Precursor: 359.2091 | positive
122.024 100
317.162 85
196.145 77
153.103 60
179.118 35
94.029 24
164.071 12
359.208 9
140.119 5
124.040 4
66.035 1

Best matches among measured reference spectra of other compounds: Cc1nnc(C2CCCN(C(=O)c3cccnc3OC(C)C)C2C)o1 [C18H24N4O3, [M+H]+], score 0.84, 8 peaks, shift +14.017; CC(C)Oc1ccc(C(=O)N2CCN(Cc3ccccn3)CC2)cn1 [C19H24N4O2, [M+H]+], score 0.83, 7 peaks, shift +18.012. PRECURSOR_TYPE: [M+H]+. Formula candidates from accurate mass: C19H26N4O3 (+3.7 ppm), C14H26F4N4O2 (+7.4 ppm), C13H31ClN4O5 (+9.8 ppm); 43 CHNOPSFCl formulas within 10 ppm. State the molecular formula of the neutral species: C19H26N4O3. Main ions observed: 317.162 C16H21N4O3+, 196.145 C10H18N3O+, 122.024 C6H4NO2+. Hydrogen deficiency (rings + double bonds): 9. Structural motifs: amide, pyridine, piperidine. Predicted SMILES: CCc1nnc(C2CCCN(C(=O)c3cccnc3OC(C)C)C2C)o1. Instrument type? Bruker timsTOF Pro 2. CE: 20/40/60 eV combined.
